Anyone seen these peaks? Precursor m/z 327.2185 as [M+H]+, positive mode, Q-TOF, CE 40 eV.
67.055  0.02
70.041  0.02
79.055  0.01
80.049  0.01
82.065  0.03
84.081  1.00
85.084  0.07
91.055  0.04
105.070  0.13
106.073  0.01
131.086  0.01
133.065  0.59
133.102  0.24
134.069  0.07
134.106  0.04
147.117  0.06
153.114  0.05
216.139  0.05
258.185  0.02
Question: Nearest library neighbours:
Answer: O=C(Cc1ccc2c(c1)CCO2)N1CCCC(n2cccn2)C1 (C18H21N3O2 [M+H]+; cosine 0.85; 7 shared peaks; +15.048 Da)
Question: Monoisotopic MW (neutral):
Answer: 326.2107
Question: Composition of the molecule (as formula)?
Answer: C19H26N4O
Question: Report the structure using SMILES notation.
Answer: CC(C)c1ccc(CCC(=O)N2CCC(n3ccnn3)CC2)cc1
